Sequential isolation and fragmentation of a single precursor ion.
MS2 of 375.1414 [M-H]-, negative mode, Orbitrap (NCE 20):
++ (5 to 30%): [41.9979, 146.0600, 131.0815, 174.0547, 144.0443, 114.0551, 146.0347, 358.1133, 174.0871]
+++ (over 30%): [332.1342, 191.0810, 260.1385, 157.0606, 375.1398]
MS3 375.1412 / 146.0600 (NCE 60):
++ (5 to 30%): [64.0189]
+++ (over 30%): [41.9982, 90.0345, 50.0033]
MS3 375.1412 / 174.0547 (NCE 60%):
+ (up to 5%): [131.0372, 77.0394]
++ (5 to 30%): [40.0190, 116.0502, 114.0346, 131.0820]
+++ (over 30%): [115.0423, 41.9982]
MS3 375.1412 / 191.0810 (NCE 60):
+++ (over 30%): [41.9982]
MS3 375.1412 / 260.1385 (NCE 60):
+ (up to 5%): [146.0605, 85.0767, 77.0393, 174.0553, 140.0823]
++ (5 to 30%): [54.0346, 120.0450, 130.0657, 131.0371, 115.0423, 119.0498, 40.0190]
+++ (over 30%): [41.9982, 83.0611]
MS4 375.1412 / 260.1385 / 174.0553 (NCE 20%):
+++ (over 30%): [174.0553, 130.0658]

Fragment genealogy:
C16H19N6O5-, minus C8H13N2O4 gives C8H6N4O-
{"formula": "C16H20N6O5", "smiles": "CC(C(=O)NC(CCCNC(N)=O)C(=O)O)n1nnc2ccccc2c1=O"}
